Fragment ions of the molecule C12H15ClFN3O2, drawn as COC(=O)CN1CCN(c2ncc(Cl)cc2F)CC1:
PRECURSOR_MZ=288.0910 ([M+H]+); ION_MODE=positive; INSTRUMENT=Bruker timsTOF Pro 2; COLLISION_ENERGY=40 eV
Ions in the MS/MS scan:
mz | Height | label
213.0468 | 147 | 
199.0438 | 294 | C9H9ClFN2+
173.0284 | 1000 | C7H7ClFN2+
171.0125 | 96 | C7H5ClFN2+
129.9864 | 114 | C5H2ClFN+
116.0713 | 88 | C5H10NO2+
Ion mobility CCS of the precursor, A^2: 163.2
